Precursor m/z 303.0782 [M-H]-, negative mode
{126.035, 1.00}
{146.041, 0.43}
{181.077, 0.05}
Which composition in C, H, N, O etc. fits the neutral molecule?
C15H13FN2O4
Functional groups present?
carboxylic acid; amide; benzene ring; pyridine; morpholine; aryl fluoride
Putative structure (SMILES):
O=C(O)C1COCCN1C(=O)c1cc(F)cc2cccnc12
Instrument:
Bruker timsTOF Pro 2
CE:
60 eV
CCS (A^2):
169.8
